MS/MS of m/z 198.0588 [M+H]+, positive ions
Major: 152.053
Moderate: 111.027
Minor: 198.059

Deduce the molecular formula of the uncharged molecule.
C9H11NO2S
Structural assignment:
Cc1nc2c(s1)CCCC2C(=O)O
Instrument:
Orbitrap ID-X
Energy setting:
30% (normalized)
